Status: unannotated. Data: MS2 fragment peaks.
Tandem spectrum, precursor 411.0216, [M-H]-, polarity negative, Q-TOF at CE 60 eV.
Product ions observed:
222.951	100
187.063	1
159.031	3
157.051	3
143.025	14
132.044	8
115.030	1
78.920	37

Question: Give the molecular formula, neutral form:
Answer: C17H13BrN6O2
Question: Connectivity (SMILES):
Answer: O=C(CCn1cnc2ccc(Br)cc2c1=O)Nc1ccc2[nH]nnc2c1
